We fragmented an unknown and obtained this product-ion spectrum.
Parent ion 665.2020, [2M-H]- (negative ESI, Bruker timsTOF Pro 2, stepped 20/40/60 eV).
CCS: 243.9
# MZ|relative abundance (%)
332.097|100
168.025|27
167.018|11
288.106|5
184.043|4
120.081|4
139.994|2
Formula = C17H19NO4S
Smiles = Cc1cccc(N(C)S(=O)(=O)c2ccc(CCC(=O)O)cc2)c1
